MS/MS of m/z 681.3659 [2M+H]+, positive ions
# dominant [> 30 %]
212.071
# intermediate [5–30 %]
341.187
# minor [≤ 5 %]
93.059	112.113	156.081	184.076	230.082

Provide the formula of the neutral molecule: C20H24N2O3
Parent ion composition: C40H49N4O6+
Structure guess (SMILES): CC1CC(CO)CCN1C(=O)c1cccc(OCc2cccnc2)c1
Record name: [(2S,4S)-2-methyl-1-{3-[(pyridin-3-yl)methoxy]benzoyl}piperidin-4-yl]methanol
Instrument: Bruker timsTOF Pro 2
CE: 60 eV
Collision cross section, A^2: 250.1
